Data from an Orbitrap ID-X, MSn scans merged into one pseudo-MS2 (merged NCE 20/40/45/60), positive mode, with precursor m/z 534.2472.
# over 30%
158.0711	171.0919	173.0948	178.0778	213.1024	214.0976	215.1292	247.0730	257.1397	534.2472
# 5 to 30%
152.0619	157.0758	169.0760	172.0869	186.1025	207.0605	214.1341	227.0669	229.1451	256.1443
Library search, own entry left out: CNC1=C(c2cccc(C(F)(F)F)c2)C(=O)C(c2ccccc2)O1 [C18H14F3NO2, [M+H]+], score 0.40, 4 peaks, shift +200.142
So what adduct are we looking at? [M+H]+
Q: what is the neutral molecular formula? C30H30F3N5O
Count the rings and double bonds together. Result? 17
Connectivity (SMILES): CNC(=O)CCc1cc(-c2ccc(-c3ccc(C(F)(F)F)cc3)cc2)nn1-c1ccc(N2CCNCC2)cc1
Library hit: ILK-IN-2
